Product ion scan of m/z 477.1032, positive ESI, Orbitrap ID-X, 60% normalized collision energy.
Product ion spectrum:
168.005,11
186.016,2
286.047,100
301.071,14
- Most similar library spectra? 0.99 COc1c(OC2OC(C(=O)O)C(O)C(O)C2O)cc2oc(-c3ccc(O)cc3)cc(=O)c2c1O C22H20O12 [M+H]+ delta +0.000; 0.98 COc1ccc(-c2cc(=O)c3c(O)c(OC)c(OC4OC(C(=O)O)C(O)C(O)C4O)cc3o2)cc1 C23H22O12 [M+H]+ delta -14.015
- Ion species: [M+H]+
- What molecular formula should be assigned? C22H20O12
- Assign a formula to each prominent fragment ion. 301.071 C16H13O6+; 286.047 C15H10O6+
- What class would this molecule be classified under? Phenylpropanoids and polyketides > Flavonoids > Flavonoid glycosides
- Output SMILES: COc1c(OC2OC(C(=O)O)C(O)C(O)C2O)cc2oc(-c3ccccc3O)cc(=O)c2c1O
